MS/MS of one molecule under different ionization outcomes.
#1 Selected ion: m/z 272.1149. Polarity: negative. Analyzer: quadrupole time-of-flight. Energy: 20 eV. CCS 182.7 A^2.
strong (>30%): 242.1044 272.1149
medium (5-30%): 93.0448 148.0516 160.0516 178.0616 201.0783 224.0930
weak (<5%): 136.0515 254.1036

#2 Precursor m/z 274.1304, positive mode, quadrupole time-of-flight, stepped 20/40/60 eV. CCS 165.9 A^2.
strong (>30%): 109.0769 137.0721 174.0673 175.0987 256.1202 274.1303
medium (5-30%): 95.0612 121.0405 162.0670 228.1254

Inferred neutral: 273.1222 from 272.1149 as [M-H]-, 273.1231 from 274.1304 as [M+H]+
Q: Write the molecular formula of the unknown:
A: C13H15N5O2
Q: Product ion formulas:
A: from the [M-H]- precursor, 242.1044 C12H12N5O-; 224.0930 C12H10N5-; 178.0616 C8H8N3O2-; 160.0516 C8H6N3O-; 148.0516 C7H6N3O-
Q: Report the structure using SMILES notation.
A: Cc1nnccc1C(=O)NC1CCOC1c1ccn[nH]1
Q: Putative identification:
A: 3-methyl-N-[(2S,3S)-2-(1H-pyrazol-5-yl)oxolan-3-yl]pyridazine-4-carboxamide
